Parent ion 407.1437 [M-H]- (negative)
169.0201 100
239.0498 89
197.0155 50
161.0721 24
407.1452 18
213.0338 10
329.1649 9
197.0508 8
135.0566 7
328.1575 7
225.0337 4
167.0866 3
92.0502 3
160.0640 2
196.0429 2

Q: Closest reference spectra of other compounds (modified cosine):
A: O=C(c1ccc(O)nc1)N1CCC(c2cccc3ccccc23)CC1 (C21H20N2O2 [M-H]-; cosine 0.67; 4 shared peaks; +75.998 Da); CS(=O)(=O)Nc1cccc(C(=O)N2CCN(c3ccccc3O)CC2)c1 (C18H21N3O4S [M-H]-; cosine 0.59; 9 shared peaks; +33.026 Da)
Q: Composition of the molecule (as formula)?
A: C23H24N2O3S
Q: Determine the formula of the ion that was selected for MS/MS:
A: C23H23N2O3S-
Q: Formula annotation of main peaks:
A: 329.1649 C22H21N2O-, 239.0498 C10H11N2O3S-, 213.0338 C8H9N2O3S-, 169.0201 C7H7NO2S-, 161.0721 C9H9N2O-
Q: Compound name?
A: N-(1,1-diphenylpropan-2-yl)-4-methanesulfonamidobenzamide
Q: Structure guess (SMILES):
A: CC(NC(=O)c1ccc(NS(C)(=O)=O)cc1)C(c1ccccc1)c1ccccc1
Q: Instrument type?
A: Bruker timsTOF Pro 2
Q: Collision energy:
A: 40 eV
Q: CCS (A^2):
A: 211.8
